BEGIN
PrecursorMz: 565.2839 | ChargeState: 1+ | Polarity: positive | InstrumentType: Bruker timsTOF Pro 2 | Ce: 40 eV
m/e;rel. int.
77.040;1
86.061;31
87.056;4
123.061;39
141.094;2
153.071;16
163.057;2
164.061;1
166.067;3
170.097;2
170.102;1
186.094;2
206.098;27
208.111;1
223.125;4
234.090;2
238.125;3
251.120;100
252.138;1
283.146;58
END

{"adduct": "[2M+H]+", "formula": "C14H19FN2O3", "smiles": "N1CCOCC1C(=O)NCc1ccc(F)c(COC)c1", "name": "N-{[4-fluoro-3-(methoxymethyl)phenyl]methyl}morpholine-3-carboxamide"}
